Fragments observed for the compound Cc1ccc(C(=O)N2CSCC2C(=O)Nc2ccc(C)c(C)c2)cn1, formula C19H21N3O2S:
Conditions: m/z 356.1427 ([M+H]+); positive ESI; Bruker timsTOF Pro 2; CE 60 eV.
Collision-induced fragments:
92.0506/1000 [C6H6N+] 120.0451/534 [C7H6NO+] 93.0579/178 [C6H7N+] 94.0657/72 [C6H8N+] 122.0612/53 [C7H8NO+] 161.0716/40 [C9H9N2O+] 134.0971/24 [C9H12N+] 137.0717/23 [C7H9N2O+]
